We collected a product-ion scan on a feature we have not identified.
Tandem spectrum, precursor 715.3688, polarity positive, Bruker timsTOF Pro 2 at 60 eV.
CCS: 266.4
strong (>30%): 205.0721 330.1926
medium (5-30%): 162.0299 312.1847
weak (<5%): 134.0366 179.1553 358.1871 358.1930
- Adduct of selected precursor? [2M+H]+
- What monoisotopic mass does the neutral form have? 357.1801
- Propose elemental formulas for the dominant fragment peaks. 358.1871 C18H24N5O3+, 330.1926 C17H24N5O2+, 312.1847 C17H22N5O+, 205.0721 C9H9N4O2+, 162.0299 C7H4N3O2+
- Top-ranked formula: C18H23N5O3
- Rings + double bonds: 10
- Which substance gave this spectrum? 3-(cyclohexylmethyl)-4-{2-oxo-1H,2H,3H-imidazo[4,5-b]pyridine-5-carbonyl}piperazin-2-one
- Structural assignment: O=C1NCCN(C(=O)c2ccc3[nH]c(=O)[nH]c3n2)C1CC1CCCCC1
